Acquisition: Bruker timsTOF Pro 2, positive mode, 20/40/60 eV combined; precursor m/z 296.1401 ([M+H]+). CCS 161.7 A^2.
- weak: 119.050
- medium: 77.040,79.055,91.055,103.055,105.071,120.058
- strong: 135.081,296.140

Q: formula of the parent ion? C17H18N3O2+
Fragment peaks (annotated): 135.081 C9H11O+; 105.071 C8H9+; 103.055 C8H7+; 79.055 C6H7+; 77.040 C6H5+
Give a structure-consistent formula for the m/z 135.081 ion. C9H11O+
List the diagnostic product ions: 91.055 = benzyl/tropylium; 77.040 = phenyl
Which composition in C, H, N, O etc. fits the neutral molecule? C17H17N3O2
RDBE: 11
Deduced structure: COc1ccc(CCNc2nc3ccccc3c(=O)[nH]2)cc1
